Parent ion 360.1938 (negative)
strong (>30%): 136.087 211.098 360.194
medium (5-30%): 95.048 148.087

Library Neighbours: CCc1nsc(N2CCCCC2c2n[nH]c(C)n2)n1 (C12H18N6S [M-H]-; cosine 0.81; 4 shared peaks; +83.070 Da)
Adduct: [M-H]-
Neutral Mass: 361.2015
Formula: C20H23N7
Fragments: 211.098 C12H11N4-, 148.087 C8H10N3-, 136.087 C7H10N3-, 95.048 C4H5N3-
Rdbe: 13
Smiles: Cc1nc(C2CCCN(c3nc(-c4cccnc4)nc4c3CCC4)C2)n[nH]1
Instrument: Orbitrap ID-X
Collision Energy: 45% (normalized)
